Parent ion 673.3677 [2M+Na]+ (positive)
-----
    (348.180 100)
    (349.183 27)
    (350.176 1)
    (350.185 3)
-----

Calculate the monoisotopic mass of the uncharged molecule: 325.1903
Neutral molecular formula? C18H23N5O
Which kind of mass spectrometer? Bruker timsTOF Pro 2
Energy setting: 20 eV
Collision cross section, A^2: 258.7
